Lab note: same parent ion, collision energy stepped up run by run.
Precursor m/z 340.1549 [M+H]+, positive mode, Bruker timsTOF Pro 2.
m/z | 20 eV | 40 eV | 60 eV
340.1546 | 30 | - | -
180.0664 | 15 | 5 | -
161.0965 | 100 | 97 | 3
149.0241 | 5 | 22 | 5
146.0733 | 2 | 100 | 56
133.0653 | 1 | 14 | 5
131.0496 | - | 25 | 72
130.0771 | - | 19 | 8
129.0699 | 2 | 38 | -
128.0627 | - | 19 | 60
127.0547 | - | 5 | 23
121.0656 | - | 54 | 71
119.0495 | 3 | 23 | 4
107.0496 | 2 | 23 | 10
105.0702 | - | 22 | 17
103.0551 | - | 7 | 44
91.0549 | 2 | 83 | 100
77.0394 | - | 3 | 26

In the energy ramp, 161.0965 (C11H13O+) starts as the base peak and 91.0549 (C7H7+) ends as it.
Assigned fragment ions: 180.0664 C9H10NO3+, 161.0965 C11H13O+, 149.0241 C8H5O3+, 146.0733 C10H10O+, 133.0653 C9H9O+, 131.0496 C9H7O+, 129.0699 C10H9+, 128.0627 C10H8+
From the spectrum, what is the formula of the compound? C20H21NO4
Best-matching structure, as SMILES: COc1cccc(C2CC(N(C)C(=O)c3ccc(C(=O)O)cc3)C2)c1
